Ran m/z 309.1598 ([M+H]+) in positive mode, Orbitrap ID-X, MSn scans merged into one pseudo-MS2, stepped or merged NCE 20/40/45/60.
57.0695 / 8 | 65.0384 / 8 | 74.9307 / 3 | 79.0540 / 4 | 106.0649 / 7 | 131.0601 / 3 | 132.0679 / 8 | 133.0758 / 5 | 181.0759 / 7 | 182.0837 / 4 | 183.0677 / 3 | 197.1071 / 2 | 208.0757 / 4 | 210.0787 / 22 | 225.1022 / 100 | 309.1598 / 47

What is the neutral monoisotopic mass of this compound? 308.1525. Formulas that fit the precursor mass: C19H20N2O2 (+0.1 ppm), C16H24ClF3 (+2.1 ppm), C11H24N4O4S (+2.3 ppm), C13H26Cl2N4 (-3.0 ppm); 13 CHNOPSFCl formulas within 5 ppm. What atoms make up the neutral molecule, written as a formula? C19H20N2O2. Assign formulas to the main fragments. 225.1022 C14H13N2O+, 210.0787 C13H10N2O+, 106.0649 C7H8N+, 65.0384 C5H5+, 57.0695 C4H9+. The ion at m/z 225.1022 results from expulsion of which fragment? C5H8O. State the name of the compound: N-[3-(1,3-benzoxazol-2-yl)-2-methylphenyl]-3-methylbutanamide. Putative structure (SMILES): Cc1c(NC(=O)CC(C)C)cccc1-c1nc2ccccc2o1.
